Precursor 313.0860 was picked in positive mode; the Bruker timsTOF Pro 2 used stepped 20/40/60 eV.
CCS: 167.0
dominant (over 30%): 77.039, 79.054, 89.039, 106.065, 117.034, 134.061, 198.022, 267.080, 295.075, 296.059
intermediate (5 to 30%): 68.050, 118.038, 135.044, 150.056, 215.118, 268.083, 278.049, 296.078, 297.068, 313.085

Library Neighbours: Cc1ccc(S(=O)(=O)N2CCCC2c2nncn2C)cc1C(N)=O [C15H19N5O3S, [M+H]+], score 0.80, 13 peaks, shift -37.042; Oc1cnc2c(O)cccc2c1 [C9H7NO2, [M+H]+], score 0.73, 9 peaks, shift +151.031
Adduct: [M+H]+
Candidate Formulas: C10H18Cl2F4N2 (+1.3 ppm), C13H16N2O5S (+2.3 ppm), C12H19F2O3PS (+8.5 ppm), C9H9F5N6O (+9.4 ppm); 67 CHNOPSFCl formulas within 10 ppm
Formula: C13H16N2O5S
Precursor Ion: C13H17N2O5S+
Groups: carboxylic acid, amide, sulfonamide, benzene ring, pyrrolidine
Smiles: Cc1ccc(S(=O)(=O)N2CCC(C(=O)O)C2)cc1C(N)=O
Name: 1-(3-carbamoyl-4-methylbenzenesulfonyl)pyrrolidine-3-carboxylic acid
